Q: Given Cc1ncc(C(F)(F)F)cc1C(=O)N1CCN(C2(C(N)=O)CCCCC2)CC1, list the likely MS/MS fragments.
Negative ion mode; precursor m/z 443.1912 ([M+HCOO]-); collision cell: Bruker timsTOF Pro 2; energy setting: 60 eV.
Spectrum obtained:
82.0165 = 4
96.0437 = 5 [C5H6NO-]
158.0354 = 4
160.0379 = 100 [C7H5F3N-]
177.0526 = 4
200.0835 = 6
223.0879 = 8
227.0955 = 7
230.0558 = 4
337.1634 = 4
337.1691 = 9
CCS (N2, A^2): 202.3
